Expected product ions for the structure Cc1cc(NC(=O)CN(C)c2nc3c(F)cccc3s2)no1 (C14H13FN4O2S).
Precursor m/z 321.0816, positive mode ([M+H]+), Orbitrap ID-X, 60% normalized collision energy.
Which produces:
major (above 30% of base peak): 195.039 [C9H8FN2S+]	154.012 [C7H5FNS+]
moderate (5-30%): 168.028	162.012
minor (below 5%): 134.006 [C7H4NS+]	223.034 [C10H8FN2OS+]
